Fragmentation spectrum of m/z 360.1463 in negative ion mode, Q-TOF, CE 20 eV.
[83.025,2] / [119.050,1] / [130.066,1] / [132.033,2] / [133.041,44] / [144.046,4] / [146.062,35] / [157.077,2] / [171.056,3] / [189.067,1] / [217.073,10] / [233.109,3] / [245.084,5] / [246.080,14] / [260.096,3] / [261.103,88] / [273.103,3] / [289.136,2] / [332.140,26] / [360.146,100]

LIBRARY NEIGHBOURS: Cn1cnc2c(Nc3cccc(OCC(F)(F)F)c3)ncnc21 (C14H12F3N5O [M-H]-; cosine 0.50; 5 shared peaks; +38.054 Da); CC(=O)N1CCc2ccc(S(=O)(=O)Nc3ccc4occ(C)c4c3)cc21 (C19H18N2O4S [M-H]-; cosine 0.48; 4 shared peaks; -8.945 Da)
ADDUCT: [M-H]-
FORMULA: C20H19N5O2
SMILES: Cc1cc2cc(CNC(=O)CCn3nnc4ccccc4c3=O)ccc2[nH]1
NAME: N-[(2-methyl-1H-indol-5-yl)methyl]-3-(4-oxo-3,4-dihydro-1,2,3-benzotriazin-3-yl)propanamide
